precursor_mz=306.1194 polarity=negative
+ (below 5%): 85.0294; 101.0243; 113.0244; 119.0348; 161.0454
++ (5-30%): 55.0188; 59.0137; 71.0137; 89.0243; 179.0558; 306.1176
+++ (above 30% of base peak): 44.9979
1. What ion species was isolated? [M+HCOO]-
2. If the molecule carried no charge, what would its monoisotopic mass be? 261.1212
3. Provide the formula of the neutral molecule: C11H19NO6
4. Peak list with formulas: 179.0558 C6H11O6-, 89.0243 C3H5O3-, 71.0137 C3H3O2-, 59.0137 C2H3O2-, 44.9979 CHO2-
5. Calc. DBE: 3
6. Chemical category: Organic oxygen compounds > Organooxygen compounds > Carbohydrates and carbohydrate conjugates
7. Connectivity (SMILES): CC(C#N)C(C)OC1OC(CO)C(O)C(O)C1O
8. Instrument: Orbitrap ID-X, MSn scans merged into one pseudo-MS2
9. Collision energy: NCE 15/20/40/60 merged
